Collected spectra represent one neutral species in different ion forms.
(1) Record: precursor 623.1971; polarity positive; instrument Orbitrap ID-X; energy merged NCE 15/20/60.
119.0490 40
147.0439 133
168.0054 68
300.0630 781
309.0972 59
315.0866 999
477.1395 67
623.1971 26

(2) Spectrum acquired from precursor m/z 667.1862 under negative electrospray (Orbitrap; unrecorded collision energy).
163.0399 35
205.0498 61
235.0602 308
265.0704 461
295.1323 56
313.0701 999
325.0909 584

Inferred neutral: 622.1898 from 623.1971 as [M+H]+, 622.1880 from 667.1862 as [M+HCOO]-
Candidate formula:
C29H34O15
Fragment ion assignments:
from the [M+HCOO]- precursor, 325.0909 C15H17O8-; 313.0701 C17H13O6-; 265.0704 C13H13O6-; 235.0602 C12H11O5-; 163.0399 C9H7O3-
Which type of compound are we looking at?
Flavonoids / Flavonoid glycosides
Deduced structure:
COc1ccc(-c2cc(=O)c3c(O)c(OC)c(OC4OC(CO)C(O)C(O)C4OC4OC(C)C(O)C(O)C4O)cc3o2)cc1
